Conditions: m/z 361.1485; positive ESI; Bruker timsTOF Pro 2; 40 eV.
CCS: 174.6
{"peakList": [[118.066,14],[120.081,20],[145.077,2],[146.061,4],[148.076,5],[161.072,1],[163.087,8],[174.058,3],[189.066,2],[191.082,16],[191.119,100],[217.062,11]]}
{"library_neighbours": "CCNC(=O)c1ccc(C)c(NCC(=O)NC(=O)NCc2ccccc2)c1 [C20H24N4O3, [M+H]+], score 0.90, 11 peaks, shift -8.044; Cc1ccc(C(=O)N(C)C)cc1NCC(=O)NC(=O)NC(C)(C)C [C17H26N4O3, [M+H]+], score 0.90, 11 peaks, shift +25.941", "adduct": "[M+H]+", "formula": "C15H19F3N4O3", "smiles": "CCNC(=O)c1ccc(C)c(NCC(=O)NC(=O)NCC(F)(F)F)c1"}
